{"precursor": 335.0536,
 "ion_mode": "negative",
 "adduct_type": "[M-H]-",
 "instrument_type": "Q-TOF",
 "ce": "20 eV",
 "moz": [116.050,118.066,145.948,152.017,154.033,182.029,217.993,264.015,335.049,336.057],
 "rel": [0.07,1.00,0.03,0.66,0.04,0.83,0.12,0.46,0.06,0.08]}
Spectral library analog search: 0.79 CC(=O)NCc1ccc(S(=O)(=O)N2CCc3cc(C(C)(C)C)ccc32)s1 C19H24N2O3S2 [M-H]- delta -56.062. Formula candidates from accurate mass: C15H16N2O3S2 (+1.9 ppm), C11H14ClFN4O5 (-8.3 ppm), C12H18ClN2O5P (-9.8 ppm); 113 CHNOPSFCl formulas within 10 ppm. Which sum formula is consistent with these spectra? C15H16N2O3S2. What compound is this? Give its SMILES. CC(=O)NCc1ccc(S(=O)(=O)N2CCc3ccccc32)s1. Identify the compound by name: N-{[5-(2,3-dihydro-1H-indole-1-sulfonyl)thiophen-2-yl]methyl}acetamide.
